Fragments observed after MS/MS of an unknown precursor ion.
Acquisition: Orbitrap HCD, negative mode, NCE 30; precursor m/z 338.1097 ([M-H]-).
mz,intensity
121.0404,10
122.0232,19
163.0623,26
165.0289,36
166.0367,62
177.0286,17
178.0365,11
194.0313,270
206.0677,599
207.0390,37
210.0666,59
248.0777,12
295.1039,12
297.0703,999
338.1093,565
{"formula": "C13H17N5O6", "smiles": "C1(O)C(O)C(CO)OC1n1c(=O)n(CC=C)c2c(=O)nc(N)[nH]c21", "name": "2-amino-9-[(2R,3R,4S,5R)-3,4-dihydroxy-5-(hydroxymethyl)oxolan-2-yl]-6-hydroxy-7-prop-2-enylpurin-8-one"}
